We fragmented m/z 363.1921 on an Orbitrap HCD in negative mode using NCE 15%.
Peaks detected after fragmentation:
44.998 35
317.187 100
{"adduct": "[M+HCOO]-", "neutral_mass": "318.1943", "candidate_formulas": "C16H28F2N2S (-0.7 ppm), C18H26N2O3 (-1.4 ppm), C12H27N6O2P (+1.8 ppm); 10 CHNOPSFCl formulas within 5 ppm", "formula": "C18H26N2O3", "precursor_ion": "C19H27N2O5-", "neutral_losses": "CH2O2 (formic acid from the adduct) to 317.187", "smiles": "COCCN1C(=O)CCc2cc(NC(=O)CC(C)(C)C)ccc21", "name": "N-[1-(2-METHOXYETHYL)-2-OXO-1,2,3,4-TETRAHYDROQUINOLIN-6-YL]-3,3-DIMETHYLBUTANAMIDE"}
